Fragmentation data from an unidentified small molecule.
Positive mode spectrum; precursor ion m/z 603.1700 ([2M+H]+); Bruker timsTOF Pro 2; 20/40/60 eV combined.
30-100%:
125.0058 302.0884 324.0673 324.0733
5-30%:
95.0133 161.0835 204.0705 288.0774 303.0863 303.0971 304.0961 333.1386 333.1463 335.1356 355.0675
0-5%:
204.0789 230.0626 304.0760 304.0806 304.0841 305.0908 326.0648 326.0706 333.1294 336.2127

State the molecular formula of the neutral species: C13H19NO3S2
Proposed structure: CCS(=O)(=O)C1CCN(C(=O)c2ccc(C)s2)CC1
Name: 4-(ethanesulfonyl)-1-(5-methylthiophene-2-carbonyl)piperidine
